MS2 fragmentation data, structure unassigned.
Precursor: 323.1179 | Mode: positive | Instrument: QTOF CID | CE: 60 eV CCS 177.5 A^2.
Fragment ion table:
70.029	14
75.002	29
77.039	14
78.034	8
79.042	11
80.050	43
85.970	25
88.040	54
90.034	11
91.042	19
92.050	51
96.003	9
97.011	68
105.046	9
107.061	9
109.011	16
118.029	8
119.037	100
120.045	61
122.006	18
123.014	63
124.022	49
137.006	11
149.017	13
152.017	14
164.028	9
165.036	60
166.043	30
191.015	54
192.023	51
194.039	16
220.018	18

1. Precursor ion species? [M+H]+
2. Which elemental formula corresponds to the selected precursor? C14H19N4O3S+
3. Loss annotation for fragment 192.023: C6H13NO2
4. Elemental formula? C14H18N4O3S
5. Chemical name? 1-{5-[2-(furan-2-yl)ethenyl]-1,3,4-thiadiazol-2-yl}-3-(2-hydroxyethyl)-3-(propan-2-yl)urea
6. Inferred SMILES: CC(C)N(CCO)C(=O)Nc1nnc(C=Cc2ccco2)s1
